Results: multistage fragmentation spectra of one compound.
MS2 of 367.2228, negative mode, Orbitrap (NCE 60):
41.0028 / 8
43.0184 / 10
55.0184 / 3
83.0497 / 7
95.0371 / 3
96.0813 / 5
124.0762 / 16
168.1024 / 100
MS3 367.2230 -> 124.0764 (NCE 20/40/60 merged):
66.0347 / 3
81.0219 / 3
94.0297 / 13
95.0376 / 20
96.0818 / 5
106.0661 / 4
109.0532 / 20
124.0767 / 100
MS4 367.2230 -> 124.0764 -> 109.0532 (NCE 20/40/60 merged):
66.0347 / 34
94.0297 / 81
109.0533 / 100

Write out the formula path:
C19H31N2O5- -(C12H21NO4)-> C7H10NO- -(CH3)-> C6H7NO-
Question: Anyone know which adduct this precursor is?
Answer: [M-H]-
Question: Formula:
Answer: C19H32N2O5
Question: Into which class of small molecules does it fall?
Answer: Organic acids and derivatives > Carboxylic acids and derivatives > Amino acids, peptides, and analogues
Question: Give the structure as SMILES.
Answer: CCCC(NC(C)C(=O)N1C(C(=O)O)CC2CCCCC21)C(=O)OCC
Question: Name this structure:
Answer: Perindopril
